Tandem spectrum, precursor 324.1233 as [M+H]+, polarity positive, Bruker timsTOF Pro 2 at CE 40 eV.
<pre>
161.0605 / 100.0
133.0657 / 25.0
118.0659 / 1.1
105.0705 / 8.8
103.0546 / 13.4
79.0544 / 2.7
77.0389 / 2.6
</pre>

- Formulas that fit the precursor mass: C19H17NO4 (+0.8 ppm), C11H18F5NO4 (+1.3 ppm), C12H14F5N5 (-2.8 ppm), C11H22Cl2F3N3 (+5.4 ppm); 53 CHNOPSFCl formulas within 10 ppm
- what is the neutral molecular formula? C19H17NO4
- Hallmark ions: 77.0389 = phenyl
- Structure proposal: O=C(O)C1CN(C(=O)c2ccc3c(c2)CCOC3)c2ccccc21
